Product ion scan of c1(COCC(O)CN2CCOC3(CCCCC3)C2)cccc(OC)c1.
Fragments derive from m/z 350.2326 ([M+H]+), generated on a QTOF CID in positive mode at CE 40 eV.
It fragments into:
strong (>30%): 121.065
medium (5-30%): 88.076 91.055 95.086 168.139 170.154 350.233
weak (<5%): 135.081
CCS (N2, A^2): 179.7
